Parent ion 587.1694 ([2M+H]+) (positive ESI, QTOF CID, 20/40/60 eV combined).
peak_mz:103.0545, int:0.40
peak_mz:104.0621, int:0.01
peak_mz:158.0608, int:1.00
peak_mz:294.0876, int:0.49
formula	C16H11N3O3
precursor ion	C32H23N6O6+
rdbe	13
groups	benzene ring; pyridine
smiles	O=c1oc2cccnc2n1Cc1ncc(-c2ccccc2)o1
